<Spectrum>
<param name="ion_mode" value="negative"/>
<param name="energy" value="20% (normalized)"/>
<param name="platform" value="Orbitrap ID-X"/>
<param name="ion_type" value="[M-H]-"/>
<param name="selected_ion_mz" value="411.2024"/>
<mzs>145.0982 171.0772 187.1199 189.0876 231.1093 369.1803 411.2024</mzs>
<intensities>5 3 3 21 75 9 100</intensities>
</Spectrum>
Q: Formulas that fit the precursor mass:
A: C17H29ClN8O2 (-1.3 ppm), C15H33N4O7P (+2.4 ppm), C22H28N4O4 (-3.3 ppm), C22H34ClFN2S (-4.5 ppm); 47 CHNOPSFCl formulas within 5 ppm
Q: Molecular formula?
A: C22H28N4O4
Q: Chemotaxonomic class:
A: Benzenoids > Benzene and substituted derivatives > Diphenylmethanes
Q: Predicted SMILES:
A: NC(N)=NCCCC(NC(=O)COCC(c1ccccc1)c1ccccc1)C(=O)O
